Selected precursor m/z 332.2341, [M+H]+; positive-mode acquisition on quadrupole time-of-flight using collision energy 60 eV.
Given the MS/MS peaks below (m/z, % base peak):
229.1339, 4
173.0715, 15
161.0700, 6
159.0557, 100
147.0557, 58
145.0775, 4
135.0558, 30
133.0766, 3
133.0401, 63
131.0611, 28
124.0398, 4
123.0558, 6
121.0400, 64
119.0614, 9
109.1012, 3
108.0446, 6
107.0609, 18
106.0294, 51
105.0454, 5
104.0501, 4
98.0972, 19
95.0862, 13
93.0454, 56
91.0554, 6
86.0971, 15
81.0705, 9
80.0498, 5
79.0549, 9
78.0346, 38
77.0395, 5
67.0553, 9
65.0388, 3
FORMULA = C19H29N3O2
SMILES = C(=O)(c1cccnc1NCC1(O)CCCCCC1)N1CCCCC1
